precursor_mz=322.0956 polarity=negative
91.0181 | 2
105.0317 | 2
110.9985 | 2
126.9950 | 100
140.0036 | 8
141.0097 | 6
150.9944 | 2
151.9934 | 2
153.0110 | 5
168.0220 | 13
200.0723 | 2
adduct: [M-H]-
candidate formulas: C10H18ClF4N3O2 (+1.6 ppm), C15H18ClN3O3 (-2.5 ppm), C8H17F4N5O2S (-3.2 ppm), C11H14ClN9O (+5.9 ppm), C12H19ClFN3O4 (-6.0 ppm); 53 CHNOPSFCl formulas within 10 ppm
formula: C15H18ClN3O3
fragments: 168.0220 C8H7ClNO-, 153.0110 C8H6ClO-, 126.9950 C6H4ClO-
groups: amide; primary amine; benzene ring; aryl chloride
smiles: NC1CC(CNC(=O)C(=O)NC2COc3ccc(Cl)cc32)C1
name: N'-(5-chloro-2,3-dihydro-1-benzofuran-3-yl)-N-{[(1s,3s)-3-aminocyclobutyl]methyl}ethanediamide
instrument: Bruker timsTOF Pro 2
collision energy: 60 eV
ccs: 178.8
